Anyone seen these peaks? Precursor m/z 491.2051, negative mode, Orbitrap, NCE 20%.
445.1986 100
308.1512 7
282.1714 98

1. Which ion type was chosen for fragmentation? [M+HCOO]-
2. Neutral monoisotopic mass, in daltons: 446.2066
3. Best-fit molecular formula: C24H26N6O3
4. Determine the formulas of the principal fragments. 445.1986 C24H25N6O3-, 308.1512 C17H18N5O-
5. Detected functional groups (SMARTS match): aniline nitrogen, urea, benzene ring, piperazine, pyrimidine
6. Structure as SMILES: Cc1ccc(Nc2nc(C)cc(N3CCN(C(=O)Nc4ccc5c(c4)OCO5)CC3)n2)cc1
7. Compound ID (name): N-(2H-1,3-BENZODIOXOL-5-YL)-4-{6-METHYL-2-[(4-METHYLPHENYL)AMINO]PYRIMIDIN-4-YL}PIPERAZINE-1-CARBOXAMIDE
